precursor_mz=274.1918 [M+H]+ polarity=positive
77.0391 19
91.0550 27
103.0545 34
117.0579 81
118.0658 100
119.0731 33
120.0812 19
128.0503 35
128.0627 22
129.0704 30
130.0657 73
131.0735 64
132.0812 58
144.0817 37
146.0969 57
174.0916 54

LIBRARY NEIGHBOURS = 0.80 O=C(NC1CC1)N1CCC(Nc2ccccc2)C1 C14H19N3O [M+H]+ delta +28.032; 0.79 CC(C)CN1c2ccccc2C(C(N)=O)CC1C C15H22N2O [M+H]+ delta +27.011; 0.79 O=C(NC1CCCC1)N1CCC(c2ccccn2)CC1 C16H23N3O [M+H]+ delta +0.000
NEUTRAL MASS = 273.1841
CANDIDATE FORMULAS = C16H23N3O (+1.5 ppm), C13H24FN3O2 (-2.7 ppm), C15H28ClNO (-5.2 ppm); 6 CHNOPSFCl formulas within 10 ppm
FORMULA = C16H23N3O
SMILES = CC(NCC1CCNC1)c1ccc2c(c1)CCC(=O)N2
INSTRUMENT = Bruker timsTOF Pro 2
COLLISION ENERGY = 60 eV
CCS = 172.0
